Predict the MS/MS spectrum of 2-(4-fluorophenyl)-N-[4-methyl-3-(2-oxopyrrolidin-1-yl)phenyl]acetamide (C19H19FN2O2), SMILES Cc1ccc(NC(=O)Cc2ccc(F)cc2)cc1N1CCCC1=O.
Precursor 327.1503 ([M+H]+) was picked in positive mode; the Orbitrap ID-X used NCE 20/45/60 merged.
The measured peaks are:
INTENSE [30-100%]	109.0445 [C7H6F+], 191.1178 [C11H15N2O+], 327.1501 [C19H20FN2O2+]
MODERATE [5-30%]	106.0648 [C7H8N+], 173.1075 [C11H13N2+], 309.1399 [C19H18FN2O+]
FAINT [0-5%]	69.0331 [C4H5O+], 135.0914 [C8H11N2+], 158.0837 [C10H10N2+], 174.0913 [C11H12NO+], 176.0944 [C10H12N2O+]
